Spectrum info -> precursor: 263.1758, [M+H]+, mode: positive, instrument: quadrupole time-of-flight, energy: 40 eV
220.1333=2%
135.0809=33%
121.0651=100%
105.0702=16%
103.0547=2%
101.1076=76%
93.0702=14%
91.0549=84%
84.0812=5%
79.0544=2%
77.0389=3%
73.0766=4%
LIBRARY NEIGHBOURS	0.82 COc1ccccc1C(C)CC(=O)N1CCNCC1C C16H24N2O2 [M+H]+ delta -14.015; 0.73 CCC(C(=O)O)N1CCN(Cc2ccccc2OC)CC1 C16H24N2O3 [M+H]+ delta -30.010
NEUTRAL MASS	262.1681
FORMULA	C15H22N2O2
FRAGMENTS	121.0651 C8H9O+; 101.1076 C5H13N2+; 91.0549 C7H7+
SMILES	COc1ccccc1CCC(=O)N1CCCNCC1
